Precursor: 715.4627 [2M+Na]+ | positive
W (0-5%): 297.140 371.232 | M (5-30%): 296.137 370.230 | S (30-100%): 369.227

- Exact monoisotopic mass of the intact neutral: 346.2369
- Give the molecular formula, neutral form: C19H30N4O2
- Annotate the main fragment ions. 369.227 C19H30N4NaO2+, 296.137 C15H19N3NaO2+
- Annotated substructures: amide; tertiary amine; urea; benzene ring; piperazine
- Molecular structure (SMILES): CC(C)N(C)C(=O)NC(Cc1ccccc1)C(=O)N1CCN(C)CC1
- Name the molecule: 3-methyl-1-[1-(4-methylpiperazin-1-yl)-1-oxo-3-phenylpropan-2-yl]-3-(propan-2-yl)urea
- Which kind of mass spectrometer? Bruker timsTOF Pro 2
- Which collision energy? stepped 20/40/60 eV
- CCS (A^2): 274.0
